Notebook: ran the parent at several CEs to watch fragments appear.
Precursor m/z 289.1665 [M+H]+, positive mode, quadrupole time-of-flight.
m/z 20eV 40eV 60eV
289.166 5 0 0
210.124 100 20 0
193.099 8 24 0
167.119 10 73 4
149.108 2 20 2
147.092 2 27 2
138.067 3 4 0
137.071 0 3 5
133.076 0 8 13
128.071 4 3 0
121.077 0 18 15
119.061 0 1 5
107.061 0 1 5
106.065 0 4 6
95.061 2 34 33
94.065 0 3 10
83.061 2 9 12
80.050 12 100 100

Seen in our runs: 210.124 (C10H16N3O2+) tops the low-energy scan, 80.050 (C5H6N+) tops the high-energy scan.
- What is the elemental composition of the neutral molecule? C15H20N4O2
- Write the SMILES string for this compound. Cn1nccc1C1OCCCC1C(=O)NCc1ccc[nH]1
- Any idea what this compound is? (2R,3R)-2-(1-methyl-1H-pyrazol-5-yl)-N-[(1H-pyrrol-2-yl)methyl]oxane-3-carboxamide
